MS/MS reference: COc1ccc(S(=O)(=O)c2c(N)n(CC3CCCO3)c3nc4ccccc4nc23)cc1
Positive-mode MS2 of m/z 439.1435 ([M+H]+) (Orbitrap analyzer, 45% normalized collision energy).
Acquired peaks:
43.0178=60 [C2H3O+] / 67.0541=57 [C5H7+] / 85.0645=136 [C5H9O+] / 184.0743=94 / 199.0613=240 / 247.0282=61 [C10H7N4O2S+] /
265.0384=31 / 265.1076=22 [C15H13N4O+] / 267.1240=60 [C15H15N4O+] / 268.1325=22 / 283.1191=1000 / 355.0860=72 [C17H15N4O3S+] /
439.1428=205 [C22H23N4O4S+]
